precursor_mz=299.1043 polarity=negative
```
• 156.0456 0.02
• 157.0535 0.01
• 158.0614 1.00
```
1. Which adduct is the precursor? [M-H]-
2. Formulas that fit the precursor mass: C16H16N2O4 (+1.9 ppm), C12H20F3O3P (+4.5 ppm), C14H13FN6O (-6.4 ppm), C16H17ClN4 (-8.7 ppm); 42 CHNOPSFCl formulas within 10 ppm
3. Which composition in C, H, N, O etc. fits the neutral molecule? C16H16N2O4
4. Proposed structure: Cc1c(C(=O)NC2CC(C(=O)O)C2)[nH]c(=O)c2ccccc12
5. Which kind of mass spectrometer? Bruker timsTOF Pro 2
6. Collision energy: 40 eV
7. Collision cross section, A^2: 174.3
